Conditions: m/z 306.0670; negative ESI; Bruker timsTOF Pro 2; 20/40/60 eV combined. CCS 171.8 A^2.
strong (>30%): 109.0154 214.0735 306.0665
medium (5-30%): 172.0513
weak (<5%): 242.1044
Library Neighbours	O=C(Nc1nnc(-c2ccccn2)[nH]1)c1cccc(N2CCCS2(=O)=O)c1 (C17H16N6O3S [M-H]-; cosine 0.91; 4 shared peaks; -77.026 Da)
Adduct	[M-H]-
Neutral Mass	307.0739
Formula	C12H13N5O3S
Precursor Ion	C12H12N5O3S-
Smiles	O=S1(=O)CCCN1c1cccc(C(=O)Nc2nnc[nH]2)c1
